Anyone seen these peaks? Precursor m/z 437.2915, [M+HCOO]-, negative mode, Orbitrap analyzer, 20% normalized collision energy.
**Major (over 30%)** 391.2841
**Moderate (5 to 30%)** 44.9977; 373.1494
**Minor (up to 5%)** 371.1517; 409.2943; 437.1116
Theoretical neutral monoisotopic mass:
392.2927
Formula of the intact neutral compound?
C24H40O4
